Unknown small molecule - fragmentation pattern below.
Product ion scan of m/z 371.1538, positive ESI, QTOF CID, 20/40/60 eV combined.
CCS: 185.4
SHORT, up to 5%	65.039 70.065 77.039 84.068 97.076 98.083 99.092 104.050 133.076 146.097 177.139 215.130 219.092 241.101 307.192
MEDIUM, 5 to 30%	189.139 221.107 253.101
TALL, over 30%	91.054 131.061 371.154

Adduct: [M+H]+
Formula: C19H22N4O2S
Smiles: O=S(=O)(Cc1ccccc1)N1CCN(Cc2nc3ccccc3[nH]2)CC1
